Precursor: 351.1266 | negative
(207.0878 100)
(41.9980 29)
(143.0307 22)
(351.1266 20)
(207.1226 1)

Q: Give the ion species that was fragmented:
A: [M-H]-
Q: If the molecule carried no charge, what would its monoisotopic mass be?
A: 352.1347
Q: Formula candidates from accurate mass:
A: C18H24O5S (-1.6 ppm), C9H15F3N10O2 (+2.1 ppm), C16H18F2N4O3 (-2.3 ppm); 41 CHNOPSFCl formulas within 5 ppm
Q: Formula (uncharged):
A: C16H18F2N4O3
Q: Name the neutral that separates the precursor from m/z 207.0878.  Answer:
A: C7H6F2O
Q: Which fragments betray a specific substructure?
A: 41.9980 = cyanate
Q: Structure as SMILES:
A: COc1ccc(F)c(C(=O)NCC2CCC(c3n[nH]c(C)n3)O2)c1F
Q: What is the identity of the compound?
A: 2,6-difluoro-3-methoxy-N-{[(2R,5S)-5-(3-methyl-1H-1,2,4-triazol-5-yl)oxolan-2-yl]methyl}benzamide
Q: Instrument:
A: Orbitrap ID-X
Q: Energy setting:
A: NCE 20
